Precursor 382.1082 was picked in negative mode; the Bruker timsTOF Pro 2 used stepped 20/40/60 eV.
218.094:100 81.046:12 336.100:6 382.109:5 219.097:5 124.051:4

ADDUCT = [M+HCOO]-
CANDIDATE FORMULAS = C15H19N3O4S (+1.1 ppm), C15H17ClFN5O (-1.7 ppm), C9H20N7O3PS (+4.2 ppm), C12H18ClF2N5O2 (-5.1 ppm), C11H15N9O2S (+9.1 ppm); 67 CHNOPSFCl formulas within 10 ppm
FORMULA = C15H19N3O4S
NEUTRAL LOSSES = CH2O2 (formic acid from the adduct) to 336.100
SMILES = Cc1c(C(=O)NCCc2ccco2)cnn1C1CCS(=O)(=O)C1
